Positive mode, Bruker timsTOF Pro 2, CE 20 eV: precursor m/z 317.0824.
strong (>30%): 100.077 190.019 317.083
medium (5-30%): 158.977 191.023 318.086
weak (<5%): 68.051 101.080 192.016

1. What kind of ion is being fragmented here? [M+H]+
2. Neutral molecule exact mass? 316.0745
3. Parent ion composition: C14H19Cl2N2O2+
4. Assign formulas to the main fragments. 190.019 C8H10Cl2N+; 158.977 C7H5Cl2+; 100.077 C5H10NO+
5. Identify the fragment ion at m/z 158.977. C7H5Cl2+
6. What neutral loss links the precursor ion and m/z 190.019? C6H9NO2
7. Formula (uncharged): C14H18Cl2N2O2
8. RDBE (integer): 6
9. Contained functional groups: amide; methoxy; secondary amine; benzene ring; pyrrolidine; aryl chloride
10. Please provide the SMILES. COC1CNC(C(=O)N(C)Cc2cccc(Cl)c2Cl)C1
